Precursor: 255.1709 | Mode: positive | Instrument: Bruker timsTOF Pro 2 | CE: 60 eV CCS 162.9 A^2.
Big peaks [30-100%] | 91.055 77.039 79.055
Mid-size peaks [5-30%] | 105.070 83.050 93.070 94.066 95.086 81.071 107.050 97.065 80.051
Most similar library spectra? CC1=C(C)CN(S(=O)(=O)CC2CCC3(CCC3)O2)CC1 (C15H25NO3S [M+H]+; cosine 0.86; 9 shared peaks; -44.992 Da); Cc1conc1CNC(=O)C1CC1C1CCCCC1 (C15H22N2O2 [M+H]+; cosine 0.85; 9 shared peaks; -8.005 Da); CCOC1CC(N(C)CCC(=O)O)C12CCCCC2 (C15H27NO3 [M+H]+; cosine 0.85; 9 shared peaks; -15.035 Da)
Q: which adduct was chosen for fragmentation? [M+H]+
Formula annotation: C13H22N2O3
Major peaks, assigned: 91.055 C7H7+, 79.055 C6H7+, 77.039 C6H5+
Predicted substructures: methoxy, secondary amine, carbamate
Q: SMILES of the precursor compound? COC(=O)N1CC(NC2C3CCOC3C2(C)C)C1
Proper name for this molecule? methyl 3-({7,7-dimethyl-2-oxabicyclo[3.2.0]heptan-6-yl}amino)azetidine-1-carboxylate
